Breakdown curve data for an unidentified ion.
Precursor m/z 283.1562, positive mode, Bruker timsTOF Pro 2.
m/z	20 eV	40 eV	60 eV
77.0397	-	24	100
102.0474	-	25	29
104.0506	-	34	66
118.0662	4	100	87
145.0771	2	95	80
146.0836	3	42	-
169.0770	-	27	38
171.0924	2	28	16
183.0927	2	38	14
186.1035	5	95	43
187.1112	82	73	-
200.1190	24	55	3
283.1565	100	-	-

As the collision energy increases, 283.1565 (C16H19N4O+) gives way to 77.0397 (C6H5+) as the dominant ion.
Q: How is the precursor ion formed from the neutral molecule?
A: [M+H]+
Q: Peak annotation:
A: 200.1190 C12H14N3+; 186.1035 C11H12N3+; 183.0927 C12H11N2+; 171.0924 C11H11N2+; 169.0770 C11H9N2+; 77.0397 C6H5+
Q: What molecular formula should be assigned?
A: C16H18N4O
Q: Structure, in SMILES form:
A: Cc1cc(CNc2c(C)nn(-c3ccccc3)c2C)no1
